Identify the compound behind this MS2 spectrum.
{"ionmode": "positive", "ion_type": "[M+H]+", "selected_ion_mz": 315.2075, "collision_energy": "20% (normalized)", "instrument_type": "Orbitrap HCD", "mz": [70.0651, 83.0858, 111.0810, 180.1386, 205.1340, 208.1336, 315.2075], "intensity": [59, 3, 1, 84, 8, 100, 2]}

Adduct [M+H]+ -> M = 315.2075 - 1.0073 = 314.2002 Da
Only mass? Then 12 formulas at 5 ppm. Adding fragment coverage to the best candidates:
C10H28FN6O2P +2.2 ppm, 100%
C19H26N2O2 +2.5 ppm, 100%
C9H24F2N8O2 +3.8 ppm, 100%
Tie-break: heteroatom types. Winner C19H26N2O2 (+2.5 ppm, RDBE 8); runner-up C9H24F2N8O2 needs more element kinds.
Going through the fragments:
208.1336 C12H18NO2+, loss of C7H9N
205.1340 C12H17N2O+, loss of C7H10O
180.1386 C11H18NO+, loss of C8H9NO
83.0858 C6H11+, loss of C13H16N2O2
70.0651 C4H8N+, loss of C15H19NO2; pyrrolinium (proline/pyrrolidine immonium)
Which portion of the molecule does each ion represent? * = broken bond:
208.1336 *C(=O)C1CCCN1C(=O)C1CCCCC1
205.1340 *N1CCCC1C(=O)NCc1ccccc1
180.1386 *C1CCCN1C(=O)C1CCCCC1
83.0858 *C1CCCCC1
These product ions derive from O=C(NCc1ccccc1)C1CCCN1C(=O)C1CCCCC1, molecular formula C19H26N2O2.
